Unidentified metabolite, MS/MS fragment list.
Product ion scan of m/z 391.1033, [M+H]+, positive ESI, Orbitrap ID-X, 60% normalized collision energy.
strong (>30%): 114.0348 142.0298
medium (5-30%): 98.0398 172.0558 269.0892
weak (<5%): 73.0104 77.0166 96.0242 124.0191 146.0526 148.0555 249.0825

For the [M+H]+ case the neutral comes to 391.1033 - 1.0073 = 390.0960 Da.
With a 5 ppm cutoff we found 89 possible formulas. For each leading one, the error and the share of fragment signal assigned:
C18H16F2N4O2S -0.5 ppm, 100%
C9H18F3N8O2PS -0.7 ppm, 100%
C10H18ClF3N8OS -1.2 ppm, 98%
C19H20FN2O2PS -1.8 ppm, 100%
Equal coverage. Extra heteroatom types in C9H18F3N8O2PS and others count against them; C18H16F2N4O2S stands (-0.5 ppm, RDBE 12).
Main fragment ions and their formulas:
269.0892 C16H11F2N2+, loss of C2H6N2O2S
172.0558 C11H7FN+, loss of C7H10FN3O2S
148.0555 C9H7FN+, loss of C9H10FN3O2S
124.0191 C6H3FNO+, loss of C12H14FN3OS
98.0398 C5H5FN+, loss of C13H12FN3O2S
96.0242 C5H3FN+, loss of C13H14FN3O2S
77.0166 CH5N2S+, loss of C17H12F2N2O2
73.0104 C3H5S+, loss of C15H12F2N4O2
Substructure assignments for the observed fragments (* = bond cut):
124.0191 *C(=O)c1ccc(F)cn1
98.0398 *c1ccc(F)cn1
96.0242 *c1ccc(F)cn1
77.0166 *N=C(N)S*
Can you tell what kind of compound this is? Anilides
Solution: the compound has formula C18H16F2N4O2S and SMILES NC1=NC2(c3cc(NC(=O)c4ccc(F)cn4)ccc3F)COCC2CS1.
